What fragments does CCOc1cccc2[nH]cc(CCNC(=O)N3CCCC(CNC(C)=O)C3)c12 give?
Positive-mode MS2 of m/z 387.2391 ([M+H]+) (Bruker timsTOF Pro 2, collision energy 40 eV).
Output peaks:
[96.081(94) [C6H10N+] 98.097(457) [C6H12N+] 115.124(85) [C6H15N2+] 141.103(526) [C7H13N2O+] 157.134(1000) [C8H17N2O+] 160.077(130) [C10H10NO+] 183.113(287) [C9H15N2O2+] 188.108(477) [C12H14NO+]]
CCS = 189.0
